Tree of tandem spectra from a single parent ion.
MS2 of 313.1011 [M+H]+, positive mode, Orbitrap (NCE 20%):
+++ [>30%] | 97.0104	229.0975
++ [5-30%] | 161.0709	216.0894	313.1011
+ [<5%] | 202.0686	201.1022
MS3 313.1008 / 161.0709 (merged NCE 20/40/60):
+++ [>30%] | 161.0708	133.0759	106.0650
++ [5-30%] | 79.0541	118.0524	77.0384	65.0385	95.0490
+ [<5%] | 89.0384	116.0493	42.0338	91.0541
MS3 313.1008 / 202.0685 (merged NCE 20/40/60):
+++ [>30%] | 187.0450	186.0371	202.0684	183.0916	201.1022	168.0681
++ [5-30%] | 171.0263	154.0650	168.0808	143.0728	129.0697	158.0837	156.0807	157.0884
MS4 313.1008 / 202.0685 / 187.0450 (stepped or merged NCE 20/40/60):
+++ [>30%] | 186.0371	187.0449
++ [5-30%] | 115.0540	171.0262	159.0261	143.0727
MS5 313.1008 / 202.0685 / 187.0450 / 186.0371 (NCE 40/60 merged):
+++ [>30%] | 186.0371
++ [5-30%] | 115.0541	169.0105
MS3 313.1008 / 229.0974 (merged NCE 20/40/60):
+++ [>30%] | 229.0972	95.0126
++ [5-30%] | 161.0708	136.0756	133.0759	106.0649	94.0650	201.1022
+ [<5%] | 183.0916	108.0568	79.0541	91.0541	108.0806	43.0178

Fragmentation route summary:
C17H17N2O2S+, minus C8H8OS gives C9H9N2O+
C17H17N2O2S+, minus C5H5NO2 gives C12H12NS+, minus CH3 gives C11H9NS+, minus H gives C11H8NS+
C17H17N2O2S+, minus C4H4S gives C13H13N2O2+
- Write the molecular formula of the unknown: C17H16N2O2S
- Best-matching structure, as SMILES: Cc1cc(NCc2cccs2)ccc1NC(=O)c1ccco1
